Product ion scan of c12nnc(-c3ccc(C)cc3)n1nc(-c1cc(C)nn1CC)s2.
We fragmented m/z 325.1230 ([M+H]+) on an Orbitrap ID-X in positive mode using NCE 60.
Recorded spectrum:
66.0334 11 C4H4N+
93.0443 56 C5H5N2+
117.0570 12
118.0647 100
121.0505 46
134.0835 15
149.0819 16
192.0589 54
